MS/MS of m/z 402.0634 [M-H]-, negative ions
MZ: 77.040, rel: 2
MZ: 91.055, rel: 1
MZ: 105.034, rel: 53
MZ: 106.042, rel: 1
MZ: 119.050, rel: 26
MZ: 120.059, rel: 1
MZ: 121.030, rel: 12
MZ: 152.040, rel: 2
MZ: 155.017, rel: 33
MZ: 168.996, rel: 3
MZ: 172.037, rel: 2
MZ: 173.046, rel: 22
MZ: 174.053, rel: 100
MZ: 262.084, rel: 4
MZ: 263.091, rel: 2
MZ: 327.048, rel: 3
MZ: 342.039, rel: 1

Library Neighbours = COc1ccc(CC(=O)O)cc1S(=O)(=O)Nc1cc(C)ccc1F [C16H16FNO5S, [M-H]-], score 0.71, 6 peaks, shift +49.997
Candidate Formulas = C17H16F3NO5S (+1.4 ppm), C14H21Cl2F2N3O2S (+1.8 ppm), C20H13ClF3N3O (+1.9 ppm); 201 CHNOPSFCl formulas within 10 ppm
Formula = C17H16F3NO5S
Fragments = 174.053 C8H7F3N-, 155.017 C7H7O2S-, 105.034 C7H5O-
Smiles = O=S(=O)(Nc1ccc(C)c(C(F)(F)F)c1)c1cc(CC(=O)O)ccc1OC
Instrument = Bruker timsTOF Pro 2
Collision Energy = 60 eV
Ccs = 188.2
